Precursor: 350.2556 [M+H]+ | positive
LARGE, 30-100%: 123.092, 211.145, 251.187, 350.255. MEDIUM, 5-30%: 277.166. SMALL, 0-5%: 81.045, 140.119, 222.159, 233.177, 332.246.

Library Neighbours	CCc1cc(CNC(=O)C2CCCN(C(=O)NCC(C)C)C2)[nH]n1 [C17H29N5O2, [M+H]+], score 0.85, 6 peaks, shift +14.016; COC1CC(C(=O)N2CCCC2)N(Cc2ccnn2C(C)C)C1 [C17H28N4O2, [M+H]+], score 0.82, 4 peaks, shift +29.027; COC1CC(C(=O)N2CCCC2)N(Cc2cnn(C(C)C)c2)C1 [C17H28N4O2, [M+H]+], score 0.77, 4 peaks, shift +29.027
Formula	C18H31N5O2
Smiles	CC(C)CNC(=O)N1CCCC(C(=O)NCc2ccn(C(C)C)n2)C1
Instrument	Bruker timsTOF Pro 2
Collision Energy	20 eV
Ccs	181.9
